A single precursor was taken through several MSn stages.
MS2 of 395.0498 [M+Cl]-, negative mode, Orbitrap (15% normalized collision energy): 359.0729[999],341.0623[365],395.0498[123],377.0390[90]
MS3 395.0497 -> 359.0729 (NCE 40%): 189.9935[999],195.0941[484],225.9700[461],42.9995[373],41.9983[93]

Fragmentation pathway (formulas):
C14H19BCl3N2O4- -(ClH)-> C14H18BCl2N2O4-
FORMULA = C14H19BCl2N2O4
SMILES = CC(C)CC(NC(=O)CNC(=O)c1cc(Cl)ccc1Cl)B(O)O
NAME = Ixazomib
